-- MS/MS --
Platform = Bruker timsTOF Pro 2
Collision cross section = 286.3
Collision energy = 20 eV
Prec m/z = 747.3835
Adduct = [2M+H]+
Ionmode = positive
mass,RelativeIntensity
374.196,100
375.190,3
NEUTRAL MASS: 373.1889
FORMULA: C21H27NO5
FRAGMENTS: 374.196 C21H28NO5+
SMILES: COc1cc2c(cc1OC)C(CC(=O)O)N(C(=O)CC1C=CCCC1)CC2
